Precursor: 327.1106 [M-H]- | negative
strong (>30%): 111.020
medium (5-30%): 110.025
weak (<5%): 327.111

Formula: C16H16N4O4
Smiles: COc1cccc(-c2noc(C(C)NC(=O)c3cc(C)no3)n2)c1
Instrument: Bruker timsTOF Pro 2
Collision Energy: 20 eV
Ccs: 188.9
